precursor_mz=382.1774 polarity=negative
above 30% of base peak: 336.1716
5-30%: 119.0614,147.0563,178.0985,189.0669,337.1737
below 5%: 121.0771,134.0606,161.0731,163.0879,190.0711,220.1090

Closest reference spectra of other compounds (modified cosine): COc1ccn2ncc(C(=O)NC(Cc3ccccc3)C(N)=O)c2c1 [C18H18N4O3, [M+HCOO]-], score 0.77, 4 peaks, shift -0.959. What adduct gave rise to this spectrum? [M+HCOO]-. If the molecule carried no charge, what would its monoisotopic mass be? 337.1790. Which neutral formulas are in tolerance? C20H23N3O2 (+0.5 ppm), C15H24ClN7 (+3.0 ppm), C15H23F4N3O (+4.4 ppm), C18H22F3N3 (+7.8 ppm); 29 CHNOPSFCl formulas within 10 ppm. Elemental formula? C20H23N3O2. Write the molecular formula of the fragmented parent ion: C21H24N3O4-. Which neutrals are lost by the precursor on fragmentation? CH2O2 (formic acid from the adduct) to 336.1716. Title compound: N-[3-({[(2,3-dihydro-1H-inden-1-yl)(methyl)carbamoyl]amino}methyl)phenyl]acetamide. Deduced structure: CC(=O)Nc1cccc(CNC(=O)N(C)C2CCc3ccccc32)c1. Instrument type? Bruker timsTOF Pro 2. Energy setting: 20/40/60 eV combined. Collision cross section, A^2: 194.2.
